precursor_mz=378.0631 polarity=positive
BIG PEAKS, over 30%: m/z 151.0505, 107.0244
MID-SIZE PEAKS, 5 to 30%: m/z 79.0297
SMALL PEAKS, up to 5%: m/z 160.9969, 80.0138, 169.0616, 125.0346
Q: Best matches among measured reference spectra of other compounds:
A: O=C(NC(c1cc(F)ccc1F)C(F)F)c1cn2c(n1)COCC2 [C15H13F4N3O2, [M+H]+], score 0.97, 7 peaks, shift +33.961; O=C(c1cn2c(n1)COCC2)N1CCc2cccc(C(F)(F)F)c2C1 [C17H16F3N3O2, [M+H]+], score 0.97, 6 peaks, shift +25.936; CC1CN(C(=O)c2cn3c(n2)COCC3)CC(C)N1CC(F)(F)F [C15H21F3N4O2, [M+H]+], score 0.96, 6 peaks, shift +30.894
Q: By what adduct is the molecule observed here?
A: [M+H]+
Q: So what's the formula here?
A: C15H12ClF4N3O2
Q: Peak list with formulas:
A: 151.0505 C7H7N2O2+; 107.0244 C5H3N2O+
Q: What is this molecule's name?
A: N-[1-(3-chloro-4-fluorophenyl)-2,2,2-trifluoroethyl]-5H,6H,8H-imidazo[2,1-c][1,4]oxazine-2-carboxamide
Q: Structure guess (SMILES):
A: O=C(NC(c1ccc(F)c(Cl)c1)C(F)(F)F)c1cn2c(n1)COCC2
Q: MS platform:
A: Bruker timsTOF Pro 2
Q: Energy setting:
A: 60 eV
Q: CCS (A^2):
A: 189.5
